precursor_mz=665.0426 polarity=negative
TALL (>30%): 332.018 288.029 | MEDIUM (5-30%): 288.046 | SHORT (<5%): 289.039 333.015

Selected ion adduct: [2M-H]-
Empirical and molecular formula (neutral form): C11H12FN3O4S2
Hydrogen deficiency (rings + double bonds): 7
Putative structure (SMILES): Cc1cc(S(=O)(=O)Nc2cnn(CCF)c2)sc1C(=O)O
MS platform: Bruker timsTOF Pro 2
Collision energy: 20 eV
Collision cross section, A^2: 228.6
